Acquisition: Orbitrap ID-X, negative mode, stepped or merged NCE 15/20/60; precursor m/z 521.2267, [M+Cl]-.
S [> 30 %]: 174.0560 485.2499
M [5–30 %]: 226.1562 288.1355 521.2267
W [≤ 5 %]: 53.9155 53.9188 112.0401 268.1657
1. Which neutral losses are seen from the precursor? ClH (hydrogen chloride) to 485.2499
2. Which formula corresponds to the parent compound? C24H34N6O5
3. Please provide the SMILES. CC(=O)NC(CC(C)C)C(=O)NC(CCCN=C(N)N)C(=O)Nc1ccc2c(C)cc(=O)oc2c1
4. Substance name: Ac-Leu-Arg-AMC
